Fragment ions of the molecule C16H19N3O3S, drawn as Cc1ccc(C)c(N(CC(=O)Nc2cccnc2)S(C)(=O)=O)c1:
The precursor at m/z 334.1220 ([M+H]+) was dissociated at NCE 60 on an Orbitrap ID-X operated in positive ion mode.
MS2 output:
92.0490 [3]  110.0597 [9]  118.0773 [2](C9H10+)  120.0805 [26](C8H10N+)  121.0393 [100](C6H5N2O+)  134.0961 [33](C9H12N+)  135.1040 [46](C9H13N+)
